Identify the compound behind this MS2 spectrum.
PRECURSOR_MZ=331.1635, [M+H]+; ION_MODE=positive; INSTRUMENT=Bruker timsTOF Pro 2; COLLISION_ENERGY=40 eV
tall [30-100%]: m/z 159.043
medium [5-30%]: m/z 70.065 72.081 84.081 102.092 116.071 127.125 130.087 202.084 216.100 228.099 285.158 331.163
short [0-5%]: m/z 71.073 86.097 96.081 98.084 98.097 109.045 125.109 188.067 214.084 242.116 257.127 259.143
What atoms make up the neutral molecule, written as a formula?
C16H21F3N2O2
Q: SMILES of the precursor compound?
CC(C(=O)O)N1CCCN(Cc2ccc(C(F)(F)F)cc2)CC1
Title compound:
2-(4-{[4-(trifluoromethyl)phenyl]methyl}-1,4-diazepan-1-yl)propanoic acid
